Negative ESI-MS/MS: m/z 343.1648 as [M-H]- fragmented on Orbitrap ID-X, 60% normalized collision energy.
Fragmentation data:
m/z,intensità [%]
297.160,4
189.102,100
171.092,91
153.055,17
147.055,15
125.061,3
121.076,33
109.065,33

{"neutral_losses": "CH2O2 (formic acid (or H2O + CO)) to 297.160", "formula": "C19H24N2O4", "smiles": "Cc1c(NC(=O)C2CC2)cccc1NC(=O)C1CCCCC1C(=O)O"}
